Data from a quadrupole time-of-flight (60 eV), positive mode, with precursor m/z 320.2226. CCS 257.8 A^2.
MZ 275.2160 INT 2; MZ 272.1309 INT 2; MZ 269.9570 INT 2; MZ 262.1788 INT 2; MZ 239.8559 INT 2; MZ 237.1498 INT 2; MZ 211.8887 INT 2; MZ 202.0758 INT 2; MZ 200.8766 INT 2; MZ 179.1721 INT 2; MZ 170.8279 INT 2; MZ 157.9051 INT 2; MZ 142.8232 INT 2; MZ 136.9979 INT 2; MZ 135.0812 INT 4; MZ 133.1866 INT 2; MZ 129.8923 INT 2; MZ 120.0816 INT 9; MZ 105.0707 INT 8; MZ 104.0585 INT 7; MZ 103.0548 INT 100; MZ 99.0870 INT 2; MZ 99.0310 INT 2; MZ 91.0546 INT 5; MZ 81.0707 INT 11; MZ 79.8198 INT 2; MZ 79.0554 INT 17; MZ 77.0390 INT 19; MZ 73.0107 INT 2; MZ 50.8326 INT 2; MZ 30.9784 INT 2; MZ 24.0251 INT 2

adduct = [M+H]+
neutral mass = 319.2147
formula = C19H29NO3
diagnostic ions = 77.0390 = phenyl
rdbe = 6
groups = amide, methoxy, benzene ring
smiles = COC(C)(C(=O)NCC1CCCOC1C(C)C)c1ccccc1
